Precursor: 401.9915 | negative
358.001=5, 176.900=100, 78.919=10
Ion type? [M-H]-. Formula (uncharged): C17H14BrN3O2S. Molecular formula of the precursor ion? C17H13BrN3O2S-. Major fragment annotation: 358.001 C16H13BrN3S-, 176.900 C2BrN3S-, 78.919 Br-. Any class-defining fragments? 78.919 = bromide. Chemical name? Lesinurad. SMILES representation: O=C(O)CSc1nnc(Br)n1-c1ccc(C2CC2)c2ccccc12. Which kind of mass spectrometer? Orbitrap ID-X. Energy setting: NCE 20%.
